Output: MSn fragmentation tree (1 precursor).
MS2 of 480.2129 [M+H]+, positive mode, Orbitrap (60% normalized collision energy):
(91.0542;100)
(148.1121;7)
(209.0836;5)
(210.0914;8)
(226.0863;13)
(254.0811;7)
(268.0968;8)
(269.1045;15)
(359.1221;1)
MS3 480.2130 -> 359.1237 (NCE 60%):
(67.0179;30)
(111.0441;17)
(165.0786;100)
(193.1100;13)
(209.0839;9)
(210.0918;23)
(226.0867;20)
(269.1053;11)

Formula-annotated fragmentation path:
C26H30N3O6+ -(C8H11N)-> C18H19N2O6+
Q: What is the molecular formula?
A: C26H29N3O6
Q: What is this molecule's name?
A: Nicardipine
Q: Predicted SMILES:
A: COC(=O)C1=C(C)NC(C)=C(C(=O)OCCN(C)Cc2ccccc2)C1c1cccc([N+](=O)[O-])c1
